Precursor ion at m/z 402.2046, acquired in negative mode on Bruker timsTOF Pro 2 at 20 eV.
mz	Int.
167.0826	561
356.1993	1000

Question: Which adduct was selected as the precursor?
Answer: [M+HCOO]-
Question: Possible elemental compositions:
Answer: C20H27N3O3 (+3.2 ppm), C10H25F2N9O3 (+4.4 ppm), C14H28N7O2P (+6.1 ppm), C15H25F2N7O (-6.9 ppm); 40 CHNOPSFCl formulas within 10 ppm
Question: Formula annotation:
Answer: C20H27N3O3
Question: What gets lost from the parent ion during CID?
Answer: CH2O2 (formic acid from the adduct) to 356.1993
Question: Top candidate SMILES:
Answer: COCCn1cc(NC(=O)NC(CC(C)C)c2ccccc2)ccc1=O
